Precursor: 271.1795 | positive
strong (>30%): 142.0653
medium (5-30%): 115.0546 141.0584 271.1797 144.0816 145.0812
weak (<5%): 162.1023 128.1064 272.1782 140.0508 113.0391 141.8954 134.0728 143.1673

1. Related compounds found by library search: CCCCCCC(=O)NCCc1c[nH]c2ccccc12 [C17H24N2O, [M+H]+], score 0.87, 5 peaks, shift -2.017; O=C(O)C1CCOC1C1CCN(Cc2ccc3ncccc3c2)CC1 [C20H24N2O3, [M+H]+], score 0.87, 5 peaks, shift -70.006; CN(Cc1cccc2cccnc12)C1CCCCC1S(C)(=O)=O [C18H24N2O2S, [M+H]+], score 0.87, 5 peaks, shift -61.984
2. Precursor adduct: [M+H]+
3. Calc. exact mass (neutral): 270.1732
4. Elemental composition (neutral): C17H22N2O
5. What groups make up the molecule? alcohol; tertiary amine; benzene ring; pyridine; piperidine
6. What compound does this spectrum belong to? rac-[(2R,4S)-4-methyl-1-[(quinolin-5-yl)methyl]piperidin-2-yl]methanol
7. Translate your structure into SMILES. CC1CCN(Cc2cccc3ncccc23)C(CO)C1
8. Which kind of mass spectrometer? Bruker timsTOF Pro 2
9. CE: 20/40/60 eV combined
